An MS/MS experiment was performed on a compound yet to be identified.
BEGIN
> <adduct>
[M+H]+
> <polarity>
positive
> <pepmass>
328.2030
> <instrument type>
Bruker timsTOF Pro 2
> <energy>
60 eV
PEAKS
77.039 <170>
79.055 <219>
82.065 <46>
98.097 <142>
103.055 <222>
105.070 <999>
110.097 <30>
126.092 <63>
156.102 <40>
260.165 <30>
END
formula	C19H25N3O2
groups	amide; benzene ring; piperidine; pyrazole
smiles	O=C(COCCc1ccccc1)N1CCCCC1Cn1cccn1
